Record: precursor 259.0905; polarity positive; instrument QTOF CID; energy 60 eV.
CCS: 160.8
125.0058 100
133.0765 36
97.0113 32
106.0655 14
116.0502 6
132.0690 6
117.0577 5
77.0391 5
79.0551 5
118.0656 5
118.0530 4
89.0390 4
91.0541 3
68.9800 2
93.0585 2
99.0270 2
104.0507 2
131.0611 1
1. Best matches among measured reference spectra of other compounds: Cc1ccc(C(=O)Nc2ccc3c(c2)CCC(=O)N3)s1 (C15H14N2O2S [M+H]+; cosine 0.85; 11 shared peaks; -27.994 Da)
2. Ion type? [M+H]+
3. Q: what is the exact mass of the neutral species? 258.0827
4. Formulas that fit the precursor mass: C8H13F3N2O4 (+1.9 ppm), C14H14N2OS (+2.1 ppm), C8H17Cl2FN4 (+6.9 ppm), C10H14N2O6 (-7.6 ppm); 27 CHNOPSFCl formulas within 10 ppm
5. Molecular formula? C14H14N2OS
6. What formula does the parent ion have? C14H15N2OS+
7. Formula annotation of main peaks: 133.0765 C8H9N2+, 125.0058 C6H5OS+, 97.0113 C5H5S+
8. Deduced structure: Cc1ccc(C(=O)Nc2ccc3c(c2)CCN3)s1
